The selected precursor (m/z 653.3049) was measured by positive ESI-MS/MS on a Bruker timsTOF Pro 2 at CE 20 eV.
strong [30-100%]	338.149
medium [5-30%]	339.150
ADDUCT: [2M+Na]+
NEUTRAL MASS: 315.1583
FORMULA: C17H21N3O3
